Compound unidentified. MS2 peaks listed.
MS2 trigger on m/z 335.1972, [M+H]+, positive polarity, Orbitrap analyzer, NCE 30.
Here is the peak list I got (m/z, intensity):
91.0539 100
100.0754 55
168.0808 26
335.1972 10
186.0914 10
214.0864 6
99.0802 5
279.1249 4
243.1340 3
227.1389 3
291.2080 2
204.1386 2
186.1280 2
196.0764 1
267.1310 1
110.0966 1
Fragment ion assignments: 243.1340 C11H19N2O4+, 214.0864 C13H12NO2+, 186.0914 C12H12NO+, 168.0808 C12H10N+, 100.0754 C5H10NO+, 99.0802 C6H11O+, 91.0539 C7H7+
Neutral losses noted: C7H8 (toluene) to 243.1340
Indicative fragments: 100.0754 = methylene-morpholinium, 91.0539 = benzyl/tropylium
Neutral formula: C18H26N2O4
What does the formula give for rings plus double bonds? 7
Give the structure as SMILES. O=C(OCc1ccccc1)N1CCCC(O)(CN2CCOCC2)C1
